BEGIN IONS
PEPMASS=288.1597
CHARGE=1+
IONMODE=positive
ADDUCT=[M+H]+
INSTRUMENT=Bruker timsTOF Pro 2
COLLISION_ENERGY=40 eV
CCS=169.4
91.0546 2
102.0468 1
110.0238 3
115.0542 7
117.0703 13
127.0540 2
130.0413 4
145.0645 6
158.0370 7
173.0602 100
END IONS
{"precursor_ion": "C17H22NO3+", "fragments": "173.0602 C11H9O2+, 158.0370 C10H6O2+, 145.0645 C10H9O+, 130.0413 C9H6O+, 117.0703 C9H9+, 115.0542 C9H7+", "formula": "C17H21NO3", "groups": "amide, benzene ring, furan", "smiles": "O=C(NCC1CCOCC1)c1c(CC)oc2ccccc12"}
